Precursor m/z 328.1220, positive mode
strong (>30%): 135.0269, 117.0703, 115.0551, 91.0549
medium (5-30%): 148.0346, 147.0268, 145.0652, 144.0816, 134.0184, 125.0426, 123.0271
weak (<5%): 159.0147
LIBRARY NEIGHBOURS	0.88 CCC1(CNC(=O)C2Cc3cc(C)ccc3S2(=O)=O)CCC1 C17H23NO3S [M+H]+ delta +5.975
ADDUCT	[M+H]+
FORMULA	C15H21NO5S
DIAGNOSTIC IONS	91.0549 = benzyl/tropylium
SMILES	COCCC(CO)NC(=O)C1Cc2cc(C)ccc2S1(=O)=O
NAME	N-(1-hydroxy-4-methoxybutan-2-yl)-5-methyl-1,1-dioxo-2,3-dihydro-1lambda6-benzothiophene-2-carboxamide
INSTRUMENT	Bruker timsTOF Pro 2
COLLISION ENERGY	60 eV
CCS	172.5
